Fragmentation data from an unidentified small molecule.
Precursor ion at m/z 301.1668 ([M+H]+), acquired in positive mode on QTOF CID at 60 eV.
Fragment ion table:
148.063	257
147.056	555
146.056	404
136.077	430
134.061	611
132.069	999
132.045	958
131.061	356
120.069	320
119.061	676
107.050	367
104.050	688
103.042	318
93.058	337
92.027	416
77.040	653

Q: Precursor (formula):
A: C16H21N4O2+
Q: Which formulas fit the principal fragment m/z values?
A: 107.050 C7H7O+, 93.058 C6H7N+, 77.040 C6H5+
Q: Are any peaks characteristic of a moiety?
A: 77.040 = phenyl
Q: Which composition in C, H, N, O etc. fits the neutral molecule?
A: C16H20N4O2
Q: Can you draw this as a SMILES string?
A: C=C(C)CC(C)C(=O)Nc1cn(-c2cccc(OC)c2)nn1
